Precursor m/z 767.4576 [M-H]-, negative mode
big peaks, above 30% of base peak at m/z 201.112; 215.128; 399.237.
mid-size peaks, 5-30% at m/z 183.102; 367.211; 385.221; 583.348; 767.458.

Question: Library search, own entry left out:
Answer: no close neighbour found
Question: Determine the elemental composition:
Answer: C41H68O13
Question: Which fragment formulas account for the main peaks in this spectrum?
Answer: 583.348 C31H51O10-; 399.237 C21H35O7-; 215.128 C11H19O4-; 201.112 C10H17O4-; 183.102 C10H15O3-
Question: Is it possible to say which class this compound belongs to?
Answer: Carboxylic acids and derivatives / Tetracarboxylic acids and derivatives
Question: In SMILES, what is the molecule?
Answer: CCC(O)CC1CCC(C(C)C(=O)OC(C)CC2CCC(C(C)C(=O)OC(C)CC3CCC(C(C)C(=O)OC(C)CC4CCC(C(C)C(=O)O)O4)O3)O2)O1
Question: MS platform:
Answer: Orbitrap ID-X
Question: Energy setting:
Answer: NCE 20%
